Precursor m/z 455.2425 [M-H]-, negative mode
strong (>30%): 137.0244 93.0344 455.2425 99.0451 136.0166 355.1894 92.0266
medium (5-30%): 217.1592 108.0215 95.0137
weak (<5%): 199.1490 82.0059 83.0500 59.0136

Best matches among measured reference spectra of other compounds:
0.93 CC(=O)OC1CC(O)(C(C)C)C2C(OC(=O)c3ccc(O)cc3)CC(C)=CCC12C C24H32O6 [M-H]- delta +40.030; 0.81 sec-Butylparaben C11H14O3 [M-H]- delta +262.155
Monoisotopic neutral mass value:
456.2512
What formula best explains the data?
C27H36O6
Rings/DBs:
10
Chemical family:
Lipids and lipid-like molecules > Prenol lipids > Sesquiterpenoids
Natural-product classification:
Terpenoids / Sesquiterpenoids
Which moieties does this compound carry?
ester; phenol; alcohol; benzene ring
Structure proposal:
CC=C(C)C(=O)OC1C=C(C)CC(OC(=O)c2ccc(O)cc2)C2C1(C)CCC2(O)C(C)C
Which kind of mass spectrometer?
Orbitrap ID-X
Collision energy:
NCE 20/45/60 merged
